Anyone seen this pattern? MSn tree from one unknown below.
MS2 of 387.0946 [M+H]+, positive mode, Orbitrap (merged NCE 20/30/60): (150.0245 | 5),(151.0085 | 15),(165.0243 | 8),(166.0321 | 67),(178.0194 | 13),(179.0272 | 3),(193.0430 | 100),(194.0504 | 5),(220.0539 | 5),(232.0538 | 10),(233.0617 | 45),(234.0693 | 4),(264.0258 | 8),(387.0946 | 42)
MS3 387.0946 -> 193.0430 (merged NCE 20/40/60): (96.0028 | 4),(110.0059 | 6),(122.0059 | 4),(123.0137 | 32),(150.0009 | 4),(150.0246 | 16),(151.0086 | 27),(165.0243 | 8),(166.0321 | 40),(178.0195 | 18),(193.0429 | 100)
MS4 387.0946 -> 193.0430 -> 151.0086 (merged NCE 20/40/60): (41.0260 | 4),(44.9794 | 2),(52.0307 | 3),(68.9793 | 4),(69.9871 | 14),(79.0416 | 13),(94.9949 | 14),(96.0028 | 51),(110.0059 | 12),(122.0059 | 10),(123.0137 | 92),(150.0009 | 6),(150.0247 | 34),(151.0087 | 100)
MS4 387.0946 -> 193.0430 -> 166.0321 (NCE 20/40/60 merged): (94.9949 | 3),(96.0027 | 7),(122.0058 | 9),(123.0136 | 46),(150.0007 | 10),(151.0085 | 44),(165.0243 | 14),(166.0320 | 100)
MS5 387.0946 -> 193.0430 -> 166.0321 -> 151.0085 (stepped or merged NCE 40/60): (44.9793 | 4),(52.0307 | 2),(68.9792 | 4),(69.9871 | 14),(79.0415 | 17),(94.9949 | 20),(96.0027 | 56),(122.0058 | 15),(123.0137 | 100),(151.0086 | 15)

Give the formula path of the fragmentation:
C18H19N4O2S2+ -(C9H10N2OS)-> C9H9N2OS+ -(C2H4N)-> C7H5NOS+
C18H19N4O2S2+ -(C9H10N2OS)-> C9H9N2OS+ -(CHN)-> C8H8NOS+ -(CH3)-> C7H5NOS+
Question: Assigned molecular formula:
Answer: C18H18N4O2S2
Question: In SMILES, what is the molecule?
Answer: COc1ccc2c(c1)SCC(NNC1=Nc3ccc(OC)cc3SC1)=N2
